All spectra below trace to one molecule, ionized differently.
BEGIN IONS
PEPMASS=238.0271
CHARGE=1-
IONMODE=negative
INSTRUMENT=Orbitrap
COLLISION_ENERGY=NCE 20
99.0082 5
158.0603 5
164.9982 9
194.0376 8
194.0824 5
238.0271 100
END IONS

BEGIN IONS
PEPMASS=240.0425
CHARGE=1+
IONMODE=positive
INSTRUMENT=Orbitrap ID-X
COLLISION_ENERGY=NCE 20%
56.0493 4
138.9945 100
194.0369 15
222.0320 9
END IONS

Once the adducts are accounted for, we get 239.0344 from 238.0271 as [M-H]-, 239.0352 from 240.0425 as [M+H]+.
Q: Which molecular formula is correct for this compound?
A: C11H10ClNO3
Q: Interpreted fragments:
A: from the [M+H]+ precursor, 222.0320 C11H9ClNO2+, 194.0369 C10H9ClNO+, 138.9945 C7H4ClO+, 56.0493 C3H6N+
Q: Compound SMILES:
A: O=C(NC1(C(=O)O)CC1)c1ccccc1Cl
